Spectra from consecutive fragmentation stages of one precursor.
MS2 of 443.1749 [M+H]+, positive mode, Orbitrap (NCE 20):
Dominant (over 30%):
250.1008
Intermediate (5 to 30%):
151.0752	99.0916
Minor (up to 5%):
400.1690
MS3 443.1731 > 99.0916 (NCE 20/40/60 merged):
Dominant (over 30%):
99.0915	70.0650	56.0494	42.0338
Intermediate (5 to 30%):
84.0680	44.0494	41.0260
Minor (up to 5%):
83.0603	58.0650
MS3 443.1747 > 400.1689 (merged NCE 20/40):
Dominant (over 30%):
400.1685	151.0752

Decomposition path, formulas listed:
C22H27N4O4S+ -(C17H16N2O4S)-> C5H11N2+
C22H27N4O4S+ -(CHNO)-> C21H26N3O3S+
{"formula": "C22H26N4O4S", "smiles": "COc1ccc(CNC(=O)N2CCN(Cc3nc(-c4ccco4)cs3)CC2)cc1OC"}
